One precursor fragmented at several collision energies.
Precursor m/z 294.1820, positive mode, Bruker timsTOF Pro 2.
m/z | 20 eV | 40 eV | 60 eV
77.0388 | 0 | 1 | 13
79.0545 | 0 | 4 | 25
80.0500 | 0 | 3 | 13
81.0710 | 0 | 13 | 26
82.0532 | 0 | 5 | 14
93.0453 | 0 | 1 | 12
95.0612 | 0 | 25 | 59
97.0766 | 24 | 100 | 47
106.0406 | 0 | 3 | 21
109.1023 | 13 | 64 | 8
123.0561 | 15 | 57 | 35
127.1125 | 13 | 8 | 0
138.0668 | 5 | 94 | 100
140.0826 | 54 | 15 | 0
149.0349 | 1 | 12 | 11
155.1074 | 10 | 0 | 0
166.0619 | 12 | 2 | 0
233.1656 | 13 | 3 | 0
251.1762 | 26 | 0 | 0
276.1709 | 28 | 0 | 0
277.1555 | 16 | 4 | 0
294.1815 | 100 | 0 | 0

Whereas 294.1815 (C15H24N3O3+) is the most intense fragment under gentle conditions, 138.0668 (C6H8N3O+) prevails under harsh ones.
Q: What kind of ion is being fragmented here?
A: [M+H]+
Q: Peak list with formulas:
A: 277.1555 C15H21N2O3+, 276.1709 C15H22N3O2+, 251.1762 C14H23N2O2+, 233.1656 C14H21N2O+, 166.0619 C7H8N3O2+, 149.0349 C7H5N2O2+, 140.0826 C6H10N3O+, 138.0668 C6H8N3O+
Q: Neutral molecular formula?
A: C15H23N3O3
Q: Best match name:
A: 1-methyl-4-[2-(propan-2-yl)oxane-3-amido]-1H-pyrrole-2-carboxamide
Q: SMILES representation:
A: CC(C)C1OCCCC1C(=O)Nc1cc(C(N)=O)n(C)c1
